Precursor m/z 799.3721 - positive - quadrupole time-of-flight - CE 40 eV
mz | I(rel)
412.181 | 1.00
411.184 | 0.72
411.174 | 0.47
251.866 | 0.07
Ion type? [2M+Na]+
Formula: C23H24N4O2
